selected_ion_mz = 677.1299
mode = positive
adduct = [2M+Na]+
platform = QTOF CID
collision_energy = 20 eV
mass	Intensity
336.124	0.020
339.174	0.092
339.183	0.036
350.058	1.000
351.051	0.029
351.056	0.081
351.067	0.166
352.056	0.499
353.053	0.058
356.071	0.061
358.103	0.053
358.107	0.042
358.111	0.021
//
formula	C15H18ClNO3S
rdbe	7
